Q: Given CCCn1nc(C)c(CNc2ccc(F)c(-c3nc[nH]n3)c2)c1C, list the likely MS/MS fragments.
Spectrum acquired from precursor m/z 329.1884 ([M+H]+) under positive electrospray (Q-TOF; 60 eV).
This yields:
mass/charge,abundance
191.0733,12
151.0549,12
123.0922,16
109.0764,100
97.0768,26
96.0813,32
94.0656,15
82.0656,35
CCS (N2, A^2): 175.0
